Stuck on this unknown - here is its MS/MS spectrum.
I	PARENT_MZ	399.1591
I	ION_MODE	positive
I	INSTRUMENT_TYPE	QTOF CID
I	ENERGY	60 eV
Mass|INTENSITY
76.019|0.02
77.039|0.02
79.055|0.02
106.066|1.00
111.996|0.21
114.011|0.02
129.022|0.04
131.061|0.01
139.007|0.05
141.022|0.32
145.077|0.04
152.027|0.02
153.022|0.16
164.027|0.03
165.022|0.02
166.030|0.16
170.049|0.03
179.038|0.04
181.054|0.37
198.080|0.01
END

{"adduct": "[M+H]+", "formula": "C21H23ClN4O2", "name": "N-[4-({[1-(3-chloropyridin-2-yl)pyrrolidin-3-yl]carbamoyl}methyl)phenyl]cyclopropanecarboxamide", "smiles": "O=C(Cc1ccc(NC(=O)C2CC2)cc1)NC1CCN(c2ncccc2Cl)C1"}
